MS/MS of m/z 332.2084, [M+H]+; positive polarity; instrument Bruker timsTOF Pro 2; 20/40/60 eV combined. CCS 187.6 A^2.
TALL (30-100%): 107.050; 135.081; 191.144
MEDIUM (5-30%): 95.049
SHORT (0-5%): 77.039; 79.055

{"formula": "C17H25N5O2", "smiles": "CC(C)COc1ccc(C(C)(C)C(=O)N(C)Cc2nnn[nH]2)cc1", "name": "N,2-dimethyl-2-[4-(2-methylpropoxy)phenyl]-N-[(1H-1,2,3,4-tetrazol-5-yl)methyl]propanamide"}
